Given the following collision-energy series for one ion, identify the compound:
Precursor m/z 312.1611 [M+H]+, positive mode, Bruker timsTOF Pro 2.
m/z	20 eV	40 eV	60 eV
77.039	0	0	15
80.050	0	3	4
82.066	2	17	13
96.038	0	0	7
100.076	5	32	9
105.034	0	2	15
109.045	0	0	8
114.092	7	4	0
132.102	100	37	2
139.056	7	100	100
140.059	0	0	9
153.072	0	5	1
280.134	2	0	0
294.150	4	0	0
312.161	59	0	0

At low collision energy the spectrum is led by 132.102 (C6H14NO2+); at high energy, 139.056 (C8H8FO+) takes over.
Exercise: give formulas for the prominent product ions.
139.056 C8H8FO+, 132.102 C6H14NO2+, 100.076 C5H10NO+, 82.066 C5H8N+, 77.039 C6H5+
Give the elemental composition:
C16H22FNO4
Putative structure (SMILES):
COc1ccc(CCC(=O)N2CC(OC)CC2CO)cc1F
Compound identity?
3-(3-fluoro-4-methoxyphenyl)-1-[(2S,4R)-2-(hydroxymethyl)-4-methoxypyrrolidin-1-yl]propan-1-one
